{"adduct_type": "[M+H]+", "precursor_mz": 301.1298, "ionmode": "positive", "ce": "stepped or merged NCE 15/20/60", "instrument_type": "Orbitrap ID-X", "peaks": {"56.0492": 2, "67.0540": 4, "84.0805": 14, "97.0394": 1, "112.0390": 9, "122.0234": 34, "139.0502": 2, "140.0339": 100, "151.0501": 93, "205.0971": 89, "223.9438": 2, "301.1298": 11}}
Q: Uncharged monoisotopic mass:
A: 300.1222
Q: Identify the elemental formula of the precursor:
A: C15H17N4O3+
Q: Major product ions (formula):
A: 205.0971 C11H13N2O2+; 151.0501 C7H7N2O2+; 122.0234 C6H4NO2+; 84.0805 C5H10N+; 67.0540 C5H7+
Q: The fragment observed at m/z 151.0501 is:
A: C7H7N2O2+
Q: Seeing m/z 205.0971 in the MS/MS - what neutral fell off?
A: C4H4N2O
Q: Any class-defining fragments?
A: 84.0805 = tetrahydropyridinium (piperidine type)
Q: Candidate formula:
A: C15H16N4O3
Q: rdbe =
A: 10
Q: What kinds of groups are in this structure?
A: amide, pyridine, piperidine
Q: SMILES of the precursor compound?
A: O=C(c1ccc[nH]c1=O)N1CCC(Oc2cnccn2)CC1
